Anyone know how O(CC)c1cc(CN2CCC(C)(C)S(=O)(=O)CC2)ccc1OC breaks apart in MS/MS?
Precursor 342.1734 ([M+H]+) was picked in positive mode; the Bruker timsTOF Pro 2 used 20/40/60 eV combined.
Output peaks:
MODERATE (5-30%): 94.042 122.037
MAJOR (30-100%): 137.060 165.092
Ion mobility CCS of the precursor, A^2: 181.8
